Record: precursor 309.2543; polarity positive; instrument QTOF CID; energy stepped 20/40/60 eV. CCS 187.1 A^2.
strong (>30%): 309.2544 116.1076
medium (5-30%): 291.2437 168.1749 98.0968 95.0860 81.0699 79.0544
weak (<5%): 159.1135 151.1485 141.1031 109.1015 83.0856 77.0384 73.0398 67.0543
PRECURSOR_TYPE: [M+H]+
Candidate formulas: C18H32N2O2 (+2.1 ppm), C13H33ClN6 (+4.9 ppm), C13H30F2N6 (-9.7 ppm); 6 CHNOPSFCl formulas within 10 ppm
Which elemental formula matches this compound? C18H32N2O2
Precursor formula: C18H33N2O2+
Product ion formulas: 291.2437 C18H31N2O+; 116.1076 C6H14NO+; 98.0968 C6H12N+; 95.0860 C7H11+; 81.0699 C6H9+
Structure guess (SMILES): O=C(NCCC1CC(O)C1)NC1CCC2(CCCCC2)CC1
What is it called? 3-[2-(3-hydroxycyclobutyl)ethyl]-1-{spiro[5.5]undecan-3-yl}urea
